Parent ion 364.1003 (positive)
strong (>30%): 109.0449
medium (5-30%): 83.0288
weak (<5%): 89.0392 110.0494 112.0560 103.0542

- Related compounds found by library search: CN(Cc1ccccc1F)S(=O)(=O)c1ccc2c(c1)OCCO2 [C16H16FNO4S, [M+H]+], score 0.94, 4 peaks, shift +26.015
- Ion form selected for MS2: [M+H]+
- Formulas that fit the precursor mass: C18H18FNO4S (-2.8 ppm), C8H14ClF4N9O (-4.3 ppm), C17H16F2N3O2P (-4.9 ppm), C10H23Cl2N5O3S (+8.7 ppm); 109 CHNOPSFCl formulas within 10 ppm
- Give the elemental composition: C18H18FNO4S
- Substructure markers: 109.0449 = fluorobenzyl
- Detected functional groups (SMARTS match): amide; sulfone; benzene ring; aryl fluoride
- Elucidated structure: CC(OCc1ccc(F)cc1)C(=O)NC1CS(=O)(=O)c2ccccc21
- Identified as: N-(1,1-dioxo-2,3-dihydro-1lambda6-benzothiophen-3-yl)-2-[(4-fluorophenyl)methoxy]propanamide
- Which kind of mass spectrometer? Bruker timsTOF Pro 2
- Collision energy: 60 eV
- CCS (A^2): 175.8
